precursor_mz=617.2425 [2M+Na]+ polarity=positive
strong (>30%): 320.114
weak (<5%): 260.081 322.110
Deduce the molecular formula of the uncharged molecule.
C12H19N5O2S
Calculated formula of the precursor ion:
C24H38N10NaO4S2+
Instrument:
Bruker timsTOF Pro 2
CE:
20 eV
Collision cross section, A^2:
240.1
